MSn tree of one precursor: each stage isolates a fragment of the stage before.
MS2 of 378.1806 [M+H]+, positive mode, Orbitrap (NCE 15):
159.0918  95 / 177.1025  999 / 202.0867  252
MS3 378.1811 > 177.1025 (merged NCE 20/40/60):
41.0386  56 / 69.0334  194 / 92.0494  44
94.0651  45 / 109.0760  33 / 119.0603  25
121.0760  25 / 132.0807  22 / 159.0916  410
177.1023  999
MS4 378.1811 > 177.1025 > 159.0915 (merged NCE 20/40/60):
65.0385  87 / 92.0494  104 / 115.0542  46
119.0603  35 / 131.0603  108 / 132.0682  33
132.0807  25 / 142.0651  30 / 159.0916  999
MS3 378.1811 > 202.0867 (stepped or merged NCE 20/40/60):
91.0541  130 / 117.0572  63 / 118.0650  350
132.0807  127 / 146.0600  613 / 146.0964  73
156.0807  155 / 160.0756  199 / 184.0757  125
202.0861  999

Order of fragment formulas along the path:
C22H24N3O3+ -(C12H11NO2)-> C10H13N2O+ -(H2O)-> C10H11N2+
C22H24N3O3+ -(C10H12N2O)-> C12H12NO2+
formula: C22H23N3O3
smiles: O=C1Cc2cc(CCCC(=O)Nc3ccccc3N3CCCC3=O)ccc2N1
